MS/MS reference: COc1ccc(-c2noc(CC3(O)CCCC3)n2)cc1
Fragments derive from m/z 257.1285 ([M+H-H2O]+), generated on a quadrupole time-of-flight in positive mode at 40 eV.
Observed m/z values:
77.039	20
79.054	24
81.070	47
92.026	3
107.050	20
122.061	3
124.076	2
133.053	5
134.049	4
134.061	6
147.055	12
149.072	100
197.083	3
198.092	3
200.095	3
212.106	3
215.083	4
215.119	5
240.102	2
257.130	8
